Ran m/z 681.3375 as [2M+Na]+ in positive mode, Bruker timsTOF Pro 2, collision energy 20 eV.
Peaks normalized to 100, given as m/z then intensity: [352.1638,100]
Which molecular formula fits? C18H23N3O3
Best-matching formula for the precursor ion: C36H46N6NaO6+
Product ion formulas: 352.1638 C18H23N3NaO3+
